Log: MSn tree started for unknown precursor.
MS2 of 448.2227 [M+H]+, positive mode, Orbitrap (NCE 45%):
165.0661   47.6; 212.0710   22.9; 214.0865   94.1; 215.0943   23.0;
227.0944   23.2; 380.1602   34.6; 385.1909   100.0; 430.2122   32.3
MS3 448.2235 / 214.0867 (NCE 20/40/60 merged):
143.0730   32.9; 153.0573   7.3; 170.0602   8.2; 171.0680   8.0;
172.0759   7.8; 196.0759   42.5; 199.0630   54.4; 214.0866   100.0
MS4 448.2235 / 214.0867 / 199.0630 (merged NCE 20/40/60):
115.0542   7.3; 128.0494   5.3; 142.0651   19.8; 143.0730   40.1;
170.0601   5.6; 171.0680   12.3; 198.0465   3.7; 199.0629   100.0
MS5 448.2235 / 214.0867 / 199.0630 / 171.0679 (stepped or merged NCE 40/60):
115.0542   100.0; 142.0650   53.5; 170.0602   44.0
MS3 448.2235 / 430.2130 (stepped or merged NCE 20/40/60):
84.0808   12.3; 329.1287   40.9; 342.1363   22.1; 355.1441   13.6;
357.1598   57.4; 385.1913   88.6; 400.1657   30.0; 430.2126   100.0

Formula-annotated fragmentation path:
C26H30N3O4+, minus C13H18N2O2 gives C13H12NO2+, minus CH3 gives C12H9NO2+, minus CO gives C11H9NO+
C26H30N3O4+, minus H2O gives C26H28N3O3+
{"formula": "C26H29N3O4", "name": "Taichunamide H", "smiles": "CC1(C)C=Cc2c(ccc3c2N=C2C3(O)CC34NC(=O)C5(CCCN5C3=O)CC4C2(C)C)O1"}
